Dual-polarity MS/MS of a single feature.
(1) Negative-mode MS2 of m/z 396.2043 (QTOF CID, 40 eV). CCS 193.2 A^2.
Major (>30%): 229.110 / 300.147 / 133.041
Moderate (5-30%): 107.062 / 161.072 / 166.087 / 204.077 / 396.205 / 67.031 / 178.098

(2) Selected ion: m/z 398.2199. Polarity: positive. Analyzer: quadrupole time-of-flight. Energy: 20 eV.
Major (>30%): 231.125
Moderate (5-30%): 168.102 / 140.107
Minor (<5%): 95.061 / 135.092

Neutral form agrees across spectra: 397.2116 from 396.2043 as [M-H]-; 397.2126 from 398.2199 as [M+H]+.
Q: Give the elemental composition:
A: C21H27N5O3
Q: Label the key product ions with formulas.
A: from the [M+H]+ precursor, 231.125 C12H15N4O+; 168.102 C9H14NO2+; 140.107 C8H14NO+
Q: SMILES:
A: CC(NC(=O)C1CCCC1)C(=O)Nc1cccc(NC(=O)C(C)n2cccn2)c1
